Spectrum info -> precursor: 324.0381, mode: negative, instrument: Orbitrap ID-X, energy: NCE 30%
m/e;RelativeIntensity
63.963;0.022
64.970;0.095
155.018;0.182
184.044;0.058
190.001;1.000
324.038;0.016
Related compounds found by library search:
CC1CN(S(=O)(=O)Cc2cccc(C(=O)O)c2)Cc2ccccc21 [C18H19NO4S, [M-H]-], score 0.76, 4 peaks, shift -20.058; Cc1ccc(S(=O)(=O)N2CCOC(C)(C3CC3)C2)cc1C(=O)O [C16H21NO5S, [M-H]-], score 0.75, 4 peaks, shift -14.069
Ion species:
[M-H]-
Based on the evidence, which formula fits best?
C14H15NO4S2
Enter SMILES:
O=S(=O)(c1cc(C(=O)O)ccc1C)N(C)Cc1cccs1
